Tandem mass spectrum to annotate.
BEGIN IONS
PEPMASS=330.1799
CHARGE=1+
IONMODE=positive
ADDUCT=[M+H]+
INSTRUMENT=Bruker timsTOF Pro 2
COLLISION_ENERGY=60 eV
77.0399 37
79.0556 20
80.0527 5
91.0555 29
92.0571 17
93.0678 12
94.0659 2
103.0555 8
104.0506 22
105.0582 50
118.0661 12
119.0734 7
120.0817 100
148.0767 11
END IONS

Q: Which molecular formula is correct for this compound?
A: C16H22F3N3O
Q: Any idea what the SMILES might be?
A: CN(C)c1cccc(C(=O)NCC2CCN(CC(F)(F)F)C2)c1
